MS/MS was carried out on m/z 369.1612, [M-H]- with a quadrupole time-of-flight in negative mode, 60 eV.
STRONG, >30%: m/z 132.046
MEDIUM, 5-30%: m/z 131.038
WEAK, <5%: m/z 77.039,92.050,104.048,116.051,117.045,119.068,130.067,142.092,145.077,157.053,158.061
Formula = C24H22N2O2
Precursor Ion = C24H21N2O2-
Smiles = CC1C(=O)Nc2ccccc2CN1C(=O)C1CC1c1ccc2ccccc2c1
